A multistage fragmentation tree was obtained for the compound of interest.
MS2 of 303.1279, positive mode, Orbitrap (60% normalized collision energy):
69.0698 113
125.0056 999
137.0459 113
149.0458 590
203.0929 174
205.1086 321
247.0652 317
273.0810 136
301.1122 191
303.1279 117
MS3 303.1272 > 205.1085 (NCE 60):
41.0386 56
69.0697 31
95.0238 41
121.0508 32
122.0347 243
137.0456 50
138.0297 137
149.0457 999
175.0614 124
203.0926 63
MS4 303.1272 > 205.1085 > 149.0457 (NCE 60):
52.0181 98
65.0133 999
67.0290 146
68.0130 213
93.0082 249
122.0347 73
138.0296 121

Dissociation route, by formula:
C15H19N4OS+ -(C5H6S)-> C10H13N4O+ -(C4H8)-> C6H5N4O+
Question: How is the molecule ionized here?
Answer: [M+H]+
Question: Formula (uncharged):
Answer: C15H18N4OS
Question: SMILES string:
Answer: Cc1ccsc1C(=O)Nc1cnc(N2CCCCC2)nc1
Question: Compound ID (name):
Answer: 3-METHYL-N-[2-(PIPERIDIN-1-YL)PYRIMIDIN-5-YL]THIOPHENE-2-CARBOXAMIDE
